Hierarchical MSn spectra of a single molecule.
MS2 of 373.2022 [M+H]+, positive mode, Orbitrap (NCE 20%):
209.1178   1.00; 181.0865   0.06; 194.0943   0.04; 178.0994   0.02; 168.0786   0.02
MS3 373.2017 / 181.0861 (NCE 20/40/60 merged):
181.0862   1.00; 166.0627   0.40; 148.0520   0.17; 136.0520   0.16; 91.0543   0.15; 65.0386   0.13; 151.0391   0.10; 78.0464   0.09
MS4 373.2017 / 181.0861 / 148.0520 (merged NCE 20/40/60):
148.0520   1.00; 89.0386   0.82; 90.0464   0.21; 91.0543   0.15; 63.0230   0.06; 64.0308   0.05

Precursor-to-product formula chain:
C22H29O5+, minus C12H16O2 gives C10H13O3+, minus CH5O gives C9H8O2+
Question: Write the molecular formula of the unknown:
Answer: C22H28O5
Question: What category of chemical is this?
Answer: Benzenoids > Benzene and substituted derivatives > Phenylpropanes
Question: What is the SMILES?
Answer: C=CCc1ccc(OC(C)Cc2cc(OC)c(OC)c(OC)c2)c(OC)c1
